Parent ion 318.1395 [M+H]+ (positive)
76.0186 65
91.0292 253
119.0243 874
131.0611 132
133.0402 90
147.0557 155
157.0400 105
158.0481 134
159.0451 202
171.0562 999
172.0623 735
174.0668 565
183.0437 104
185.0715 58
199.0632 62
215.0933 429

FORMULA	C15H19N5OS
SMILES	Cc1cc(C)n(-c2ccc(NC(=O)N3CCSCC3)cn2)n1
INSTRUMENT	Bruker timsTOF Pro 2
COLLISION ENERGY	60 eV
CCS	182.2
